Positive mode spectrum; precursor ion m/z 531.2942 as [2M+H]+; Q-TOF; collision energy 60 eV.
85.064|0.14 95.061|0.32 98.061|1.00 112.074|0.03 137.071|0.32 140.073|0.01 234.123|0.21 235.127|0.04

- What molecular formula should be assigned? C13H19N3O3
- Identify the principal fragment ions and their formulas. 137.071 C7H9N2O+; 98.061 C5H8NO+; 95.061 C5H7N2+
- Double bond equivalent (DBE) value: 6
- Give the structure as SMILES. COC1(c2noc(CC3CCCC(=O)N3)n2)CCC1
